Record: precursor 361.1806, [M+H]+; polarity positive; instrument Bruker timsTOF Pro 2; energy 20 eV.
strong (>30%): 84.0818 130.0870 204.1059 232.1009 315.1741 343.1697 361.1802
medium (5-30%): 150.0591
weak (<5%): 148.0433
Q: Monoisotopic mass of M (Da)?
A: 360.1719
Q: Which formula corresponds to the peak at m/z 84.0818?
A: C5H10N+
Q: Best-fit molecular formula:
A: C16H28N2O5S
Q: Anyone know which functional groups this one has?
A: carboxylic acid; amide; sulfonamide; piperidine
Q: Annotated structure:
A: CCCCS(=O)(=O)N1CCC(C(=O)N2CCCCC2C(=O)O)CC1
